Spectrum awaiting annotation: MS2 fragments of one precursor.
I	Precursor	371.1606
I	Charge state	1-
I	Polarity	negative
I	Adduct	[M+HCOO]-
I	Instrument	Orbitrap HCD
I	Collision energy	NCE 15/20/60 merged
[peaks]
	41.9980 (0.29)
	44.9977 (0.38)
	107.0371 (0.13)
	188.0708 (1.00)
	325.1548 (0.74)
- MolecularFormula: C19H22N2O3
- Inferred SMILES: c1(OCC)ccc(NC(=O)NCC2(O)Cc3ccccc3C2)cc1
